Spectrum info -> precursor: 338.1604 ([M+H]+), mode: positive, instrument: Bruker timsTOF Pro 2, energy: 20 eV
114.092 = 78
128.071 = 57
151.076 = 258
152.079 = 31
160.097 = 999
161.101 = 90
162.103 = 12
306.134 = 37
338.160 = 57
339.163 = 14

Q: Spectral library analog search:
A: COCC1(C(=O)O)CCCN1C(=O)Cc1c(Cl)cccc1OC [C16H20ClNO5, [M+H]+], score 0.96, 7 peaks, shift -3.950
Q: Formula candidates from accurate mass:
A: C17H23NO6 (+1.7 ppm), C11H24N5O5P (+4.8 ppm), C18H24FNO2S (+5.8 ppm); 37 CHNOPSFCl formulas within 10 ppm
Q: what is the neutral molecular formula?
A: C17H23NO6
Q: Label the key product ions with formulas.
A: 160.097 C7H14NO3+, 151.076 C9H11O2+, 114.092 C6H12NO+
Q: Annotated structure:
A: COCC1(C(=O)O)CCCN1C(=O)Cc1c(OC)cccc1OC
